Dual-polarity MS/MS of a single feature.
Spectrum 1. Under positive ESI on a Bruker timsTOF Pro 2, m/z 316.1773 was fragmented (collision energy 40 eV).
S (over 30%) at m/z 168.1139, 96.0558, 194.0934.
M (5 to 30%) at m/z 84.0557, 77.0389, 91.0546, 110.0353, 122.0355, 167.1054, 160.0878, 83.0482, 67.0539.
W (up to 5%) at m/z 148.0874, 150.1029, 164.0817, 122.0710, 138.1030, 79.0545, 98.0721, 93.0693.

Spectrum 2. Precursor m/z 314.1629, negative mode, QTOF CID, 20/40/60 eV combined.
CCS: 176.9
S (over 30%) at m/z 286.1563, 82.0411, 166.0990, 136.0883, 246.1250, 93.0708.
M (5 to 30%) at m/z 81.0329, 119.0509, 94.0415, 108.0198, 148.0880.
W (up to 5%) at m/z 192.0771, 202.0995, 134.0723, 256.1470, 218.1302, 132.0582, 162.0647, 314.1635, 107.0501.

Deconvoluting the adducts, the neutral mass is 315.1700 from 316.1773 as [M+H]+, 315.1702 from 314.1629 as [M-H]-.
{"formula": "C16H21N5O2", "fragments": "from the [M-H]- precursor, 286.1563 C16H20N3O2-, 246.1250 C13H16N3O2-, 166.0990 C8H12N3O-, 136.0883 C7H10N3-, 82.0411 C3H4N3-", "smiles": "C#CCCC1(CCC(=O)Nc2ccnn2CC2CCOC2)N=N1"}
